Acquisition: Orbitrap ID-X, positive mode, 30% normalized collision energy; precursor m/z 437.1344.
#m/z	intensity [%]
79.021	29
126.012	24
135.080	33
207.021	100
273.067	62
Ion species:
[M+H]+
Formula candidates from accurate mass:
C12H24F3N6O4PS (+0.4 ppm), C22H25ClO7 (-4.0 ppm), C18H21ClF4N4O2 (-4.1 ppm); 133 CHNOPSFCl formulas within 5 ppm
Which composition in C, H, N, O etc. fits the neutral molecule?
C22H25ClO7
Assigned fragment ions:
273.067 C16H14ClO2+; 207.021 C11H8ClO2+; 135.080 C9H11O+
Rings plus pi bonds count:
10
What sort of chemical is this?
Benzenoids > Benzene and substituted derivatives > Diphenylmethanes
Compound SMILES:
OC1C(O)C(O)C2(c3ccc(Cl)c(Cc4ccc(OCC)cc4)c3)OCC1(CO)O2
Best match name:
Ertugliflozin
